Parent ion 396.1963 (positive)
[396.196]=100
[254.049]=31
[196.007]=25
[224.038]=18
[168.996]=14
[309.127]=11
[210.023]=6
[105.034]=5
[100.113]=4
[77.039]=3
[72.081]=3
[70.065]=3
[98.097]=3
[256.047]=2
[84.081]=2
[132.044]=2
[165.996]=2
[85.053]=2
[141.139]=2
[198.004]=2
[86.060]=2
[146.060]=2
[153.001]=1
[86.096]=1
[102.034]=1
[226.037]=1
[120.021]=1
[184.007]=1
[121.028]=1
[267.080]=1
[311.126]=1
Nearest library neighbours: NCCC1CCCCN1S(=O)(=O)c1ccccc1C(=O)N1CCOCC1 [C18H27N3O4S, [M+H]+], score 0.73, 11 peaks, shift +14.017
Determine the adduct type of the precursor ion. [M+H]+
Formulas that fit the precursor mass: C19H29N3O4S (+2.9 ppm), C15H29N3O9 (-3.4 ppm), C18H32Cl2FN3O (-4.1 ppm); 75 CHNOPSFCl formulas within 10 ppm
Empirical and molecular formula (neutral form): C19H29N3O4S
Major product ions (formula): 309.127 C15H21N2O3S+; 254.049 C11H12NO4S+; 224.038 C10H10NO3S+; 210.023 C9H8NO3S+; 196.007 C8H6NO3S+; 168.996 C7H5O3S+; 105.034 C7H5O+; 100.113 C6H14N+
Mass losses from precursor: C4H9NO (morpholine) to 309.127
2D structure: CCC1CN(C)CCCN1S(=O)(=O)c1ccccc1C(=O)N1CCOCC1
Instrument: Bruker timsTOF Pro 2
Energy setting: 20/40/60 eV combined
Collision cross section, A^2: 185.2
